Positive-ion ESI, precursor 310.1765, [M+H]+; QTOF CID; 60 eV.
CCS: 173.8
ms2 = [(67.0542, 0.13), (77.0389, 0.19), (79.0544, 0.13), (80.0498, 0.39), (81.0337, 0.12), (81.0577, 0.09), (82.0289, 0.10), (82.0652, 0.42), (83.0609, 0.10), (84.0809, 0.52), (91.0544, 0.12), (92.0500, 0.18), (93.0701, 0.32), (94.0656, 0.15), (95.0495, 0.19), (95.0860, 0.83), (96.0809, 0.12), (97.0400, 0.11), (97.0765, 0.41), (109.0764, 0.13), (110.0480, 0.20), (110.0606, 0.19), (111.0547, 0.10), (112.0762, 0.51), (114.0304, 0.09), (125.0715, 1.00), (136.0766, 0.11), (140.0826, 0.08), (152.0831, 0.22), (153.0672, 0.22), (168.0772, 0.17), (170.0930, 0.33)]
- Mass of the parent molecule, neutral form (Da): 309.1689
- Anyone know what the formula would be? C15H23N3O4
- Assign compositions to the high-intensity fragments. 125.0715 C6H9N2O+; 95.0860 C7H11+; 84.0809 C5H10N+
- Double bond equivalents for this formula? 6
- Compound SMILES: CCC1OCCCC1C(=O)N1CCC(c2n[nH]c(=O)o2)CC1
- Compound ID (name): 5-[1-(2-ethyloxane-3-carbonyl)piperidin-4-yl]-2,3-dihydro-1,3,4-oxadiazol-2-one
